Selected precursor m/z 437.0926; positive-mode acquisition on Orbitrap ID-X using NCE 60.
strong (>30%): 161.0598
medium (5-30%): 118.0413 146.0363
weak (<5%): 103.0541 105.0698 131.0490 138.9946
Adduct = [M+NH4]+
Neutral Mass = 419.0594
Fragments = 161.0598 C10H9O2+
Formula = C20H18ClNO5S
Rdbe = 12
Name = 1-(4-chlorobenzenesulfonyl)-N-[(7-methoxy-1-benzofuran-2-yl)methyl]cyclopropane-1-carboxamide
Smiles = COc1cccc2cc(CNC(=O)C3(S(=O)(=O)c4ccc(Cl)cc4)CC3)oc12
